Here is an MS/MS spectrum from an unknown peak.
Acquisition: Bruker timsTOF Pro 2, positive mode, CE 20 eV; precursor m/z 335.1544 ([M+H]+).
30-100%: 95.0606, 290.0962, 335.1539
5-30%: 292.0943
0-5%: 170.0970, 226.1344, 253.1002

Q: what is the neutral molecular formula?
C16H22N4O2S
2D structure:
CN(C)S(=O)(=O)c1ccc2c(c1)N(Cc1nccn1C)CCC2
Which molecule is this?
N,N-dimethyl-1-[(1-methyl-1H-imidazol-2-yl)methyl]-1,2,3,4-tetrahydroquinoline-7-sulfonamide
